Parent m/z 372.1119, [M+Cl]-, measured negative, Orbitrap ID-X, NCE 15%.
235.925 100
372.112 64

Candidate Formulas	C19H19N3O3 (-0.4 ppm), C7H19F4N9S (+1.4 ppm), C14H20ClN7O (+2.1 ppm), C12H19N9OS (-2.5 ppm); 24 CHNOPSFCl formulas within 5 ppm
Formula	C19H19N3O3
